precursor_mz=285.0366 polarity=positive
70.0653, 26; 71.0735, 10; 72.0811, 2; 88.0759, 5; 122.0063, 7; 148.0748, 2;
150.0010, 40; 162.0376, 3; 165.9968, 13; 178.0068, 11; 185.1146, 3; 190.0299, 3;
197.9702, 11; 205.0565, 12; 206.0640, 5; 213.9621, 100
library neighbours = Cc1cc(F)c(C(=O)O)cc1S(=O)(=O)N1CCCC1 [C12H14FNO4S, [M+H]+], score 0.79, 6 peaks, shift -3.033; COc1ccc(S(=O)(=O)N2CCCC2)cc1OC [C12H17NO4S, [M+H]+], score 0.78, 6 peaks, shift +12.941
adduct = [M+H]+
candidate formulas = C11H4N6O4 (-0.3 ppm), C11H12N2O3S2 (+1.4 ppm), C16H6F2O3 (+2.9 ppm), C7H11F2N4O2PS (-5.3 ppm), C9H3F3N6O2 (+8.3 ppm); 60 CHNOPSFCl formulas within 10 ppm
formula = C11H12N2O3S2
fragments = 213.9621 C7H4NO3S2+; 197.9702 C7H4NO2S2+; 150.0010 C7H4NOS+; 122.0063 C6H4NS+; 71.0735 C4H9N+; 70.0653 C4H8N+
groups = sulfonamide; benzene ring; thiazole
smiles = CC1(NS(=O)(=O)c2ccc3[nH]c(=O)sc3c2)CC1
name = N-(1-methylcyclopropyl)-2-oxo-2,3-dihydro-1,3-benzothiazole-6-sulfonamide
instrument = Bruker timsTOF Pro 2
collision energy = 20 eV
ccs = 224.2
